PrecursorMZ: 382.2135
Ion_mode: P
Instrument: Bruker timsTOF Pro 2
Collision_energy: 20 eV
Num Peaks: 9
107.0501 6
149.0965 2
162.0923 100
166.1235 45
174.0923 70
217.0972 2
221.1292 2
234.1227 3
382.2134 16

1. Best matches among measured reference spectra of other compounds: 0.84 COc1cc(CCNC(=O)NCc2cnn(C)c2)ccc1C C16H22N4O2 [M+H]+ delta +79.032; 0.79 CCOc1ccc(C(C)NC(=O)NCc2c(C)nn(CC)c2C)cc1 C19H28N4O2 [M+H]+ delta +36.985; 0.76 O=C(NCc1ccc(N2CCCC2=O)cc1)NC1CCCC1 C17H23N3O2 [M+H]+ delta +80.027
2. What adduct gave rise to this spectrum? [M+H]+
3. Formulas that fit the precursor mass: C22H27N3O3 (+2.6 ppm), C11H27N9O6 (-5.8 ppm), C17H25F2N7O (-6.9 ppm), C16H32FN3O4S (-9.3 ppm); 49 CHNOPSFCl formulas within 10 ppm
4. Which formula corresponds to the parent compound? C22H27N3O3
5. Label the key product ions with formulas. 174.0923 C11H12NO+, 166.1235 C10H16NO+, 162.0923 C10H12NO+, 107.0501 C7H7O+
6. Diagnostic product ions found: 107.0501 = hydroxybenzyl
7. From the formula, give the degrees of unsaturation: 11
8. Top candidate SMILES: CC(CCc1ccc(O)cc1)NC(=O)NCc1ccc(N2CCCC2=O)cc1
